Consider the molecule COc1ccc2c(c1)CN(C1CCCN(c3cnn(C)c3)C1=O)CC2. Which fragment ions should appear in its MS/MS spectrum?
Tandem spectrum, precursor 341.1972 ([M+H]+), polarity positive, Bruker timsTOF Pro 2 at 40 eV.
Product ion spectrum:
DOMINANT, above 30% of base peak at m/z 150.1032 [C8H12N3+] 216.1393 [C14H18NO+].
INTERMEDIATE, 5-30% at m/z 135.0810 [C9H11O+] 148.0877 [C8H10N3+] 152.1190 [C8H14N3+] 162.0930 [C10H12NO+] 179.1298 [C9H15N4+] 207.1253 [C10H15N4O+].
